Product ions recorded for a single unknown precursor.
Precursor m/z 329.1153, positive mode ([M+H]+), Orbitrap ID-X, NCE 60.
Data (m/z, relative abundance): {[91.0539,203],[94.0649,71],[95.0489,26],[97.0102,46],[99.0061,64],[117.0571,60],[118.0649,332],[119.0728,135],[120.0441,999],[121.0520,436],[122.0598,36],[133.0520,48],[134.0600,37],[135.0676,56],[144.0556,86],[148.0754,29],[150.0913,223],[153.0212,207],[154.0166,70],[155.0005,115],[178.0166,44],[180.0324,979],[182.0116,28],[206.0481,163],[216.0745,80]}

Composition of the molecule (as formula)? C17H17ClN4O
Elucidated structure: COc1ccccc1N1CCN(c2ncc(C#N)cc2Cl)CC1
